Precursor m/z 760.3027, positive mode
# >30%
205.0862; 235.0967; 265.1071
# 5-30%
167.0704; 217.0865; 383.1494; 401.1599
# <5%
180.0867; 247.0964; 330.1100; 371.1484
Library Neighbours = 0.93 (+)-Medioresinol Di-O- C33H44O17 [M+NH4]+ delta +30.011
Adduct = [M+NH4]+
Formula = C34H46O18
Groups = alcohol; methoxy; glycoside; benzene ring
Smiles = COc1cc(C2OCC3C(c4cc(OC)c(OC5OC(CO)C(O)C(O)C5O)c(OC)c4)OCC23)cc(OC)c1OC1OC(CO)C(O)C(O)C1O
Name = Liriodendrin
Reported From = Eleutherococcus senticosus, Viscum album, Kalopanax septemlobus, Sargentodoxa cuneata and 27 more
Instrument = Orbitrap ID-X
Collision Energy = 20% (normalized)
